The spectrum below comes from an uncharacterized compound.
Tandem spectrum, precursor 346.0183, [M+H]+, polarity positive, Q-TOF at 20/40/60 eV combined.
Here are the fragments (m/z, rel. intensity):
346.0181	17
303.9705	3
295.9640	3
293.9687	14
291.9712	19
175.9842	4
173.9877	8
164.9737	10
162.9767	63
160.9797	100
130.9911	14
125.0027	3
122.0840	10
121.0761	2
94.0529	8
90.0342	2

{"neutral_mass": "345.0106", "precursor_ion": "C13H14Cl2N3O2S+", "fragments": "291.9712 C9H8Cl2N3O2S+; 130.9911 C3H3N2O2S+; 122.0840 C7H10N2+; 94.0529 C5H6N2+", "formula": "C13H13Cl2N3O2S", "rdbe": "8", "groups": "aniline nitrogen; sulfonamide; benzene ring; pyrazole; aryl chloride", "smiles": "O=S(=O)(Nc1c(Cl)cccc1Cl)c1ccnn1C1CCC1"}
